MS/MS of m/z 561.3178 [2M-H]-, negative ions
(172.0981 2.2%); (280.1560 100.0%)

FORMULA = C15H23NO4
GROUPS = carboxylic acid; amide
SMILES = O=C(O)CCN(C(=O)C1CC=CCC1)C1CCOCC1
INSTRUMENT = Bruker timsTOF Pro 2
COLLISION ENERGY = 20 eV
CCS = 242.6
